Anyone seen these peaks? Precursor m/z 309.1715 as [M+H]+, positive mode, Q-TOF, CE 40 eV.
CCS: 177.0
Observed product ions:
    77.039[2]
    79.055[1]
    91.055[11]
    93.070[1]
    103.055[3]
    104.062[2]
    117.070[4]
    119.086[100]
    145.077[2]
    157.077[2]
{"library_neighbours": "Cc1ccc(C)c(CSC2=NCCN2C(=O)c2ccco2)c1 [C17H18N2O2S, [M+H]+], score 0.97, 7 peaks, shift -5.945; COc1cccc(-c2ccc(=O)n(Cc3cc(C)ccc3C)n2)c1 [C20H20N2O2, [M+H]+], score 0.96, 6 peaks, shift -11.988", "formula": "C18H20N4O", "smiles": "Cc1ccc(CNc2ccc(-n3cc(CO)nn3)cc2)c(C)c1"}
